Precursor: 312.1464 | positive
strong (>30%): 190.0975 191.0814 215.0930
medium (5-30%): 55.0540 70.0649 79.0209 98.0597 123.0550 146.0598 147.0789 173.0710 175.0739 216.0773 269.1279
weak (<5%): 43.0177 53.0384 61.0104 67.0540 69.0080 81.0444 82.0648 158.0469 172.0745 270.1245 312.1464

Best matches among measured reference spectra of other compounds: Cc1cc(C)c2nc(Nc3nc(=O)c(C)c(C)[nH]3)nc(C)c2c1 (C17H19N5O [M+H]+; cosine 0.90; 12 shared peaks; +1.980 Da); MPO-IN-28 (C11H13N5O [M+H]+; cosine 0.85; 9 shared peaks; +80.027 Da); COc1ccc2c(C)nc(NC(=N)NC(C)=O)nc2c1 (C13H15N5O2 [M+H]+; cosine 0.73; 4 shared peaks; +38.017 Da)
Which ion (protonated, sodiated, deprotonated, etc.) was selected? [M+H]+
Possible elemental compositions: C13H26FNO2S2 (+0.7 ppm), C16H17N5O2 (+2.9 ppm), C15H22ClN3O2 (-3.0 ppm), C12H25NO6S (-3.6 ppm); 14 CHNOPSFCl formulas within 5 ppm
Composition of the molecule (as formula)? C16H17N5O2
State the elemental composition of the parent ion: C16H18N5O2+
2D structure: COc1ccc2c(C)nc(Nc3nc(=O)c(C)c(C)[nH]3)nc2c1
Instrument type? Orbitrap ID-X
Which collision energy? NCE 60%
